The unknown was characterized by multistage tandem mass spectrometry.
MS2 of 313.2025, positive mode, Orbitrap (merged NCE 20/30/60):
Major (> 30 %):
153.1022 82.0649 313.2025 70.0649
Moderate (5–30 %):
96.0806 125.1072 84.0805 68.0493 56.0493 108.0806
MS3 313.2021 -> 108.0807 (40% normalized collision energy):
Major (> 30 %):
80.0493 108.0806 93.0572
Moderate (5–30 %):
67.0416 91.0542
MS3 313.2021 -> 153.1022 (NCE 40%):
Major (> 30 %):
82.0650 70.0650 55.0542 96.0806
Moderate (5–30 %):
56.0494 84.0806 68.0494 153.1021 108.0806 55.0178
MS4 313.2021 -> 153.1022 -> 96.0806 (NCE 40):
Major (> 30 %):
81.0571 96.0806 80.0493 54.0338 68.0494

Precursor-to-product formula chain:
C18H25N4O+ -(C11H15N3O)-> C7H10N+
C18H25N4O+ -(C10H12N2)-> C8H13N2O+ -(C2H3NO)-> C6H10N+
adduct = [M+H]+
formula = C18H24N4O
smiles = CC(C)c1nc2ccccc2n1C1CN(C2CCCNC2=O)C1
